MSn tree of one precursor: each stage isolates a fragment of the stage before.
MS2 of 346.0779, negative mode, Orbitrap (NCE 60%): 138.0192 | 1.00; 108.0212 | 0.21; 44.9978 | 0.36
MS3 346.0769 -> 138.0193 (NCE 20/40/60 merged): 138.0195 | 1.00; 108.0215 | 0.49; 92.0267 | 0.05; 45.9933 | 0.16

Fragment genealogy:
C13H16NO10- -(C7H12O7)-> C6H4NO3-
1. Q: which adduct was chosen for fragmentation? [M+HCOO]-
2. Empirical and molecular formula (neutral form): C12H15NO8
3. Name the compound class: Organic oxygen compounds > Organooxygen compounds > Carbohydrates and carbohydrate conjugates
4. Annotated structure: O=[N+]([O-])c1ccc(OC2OC(CO)C(O)C(O)C2O)cc1
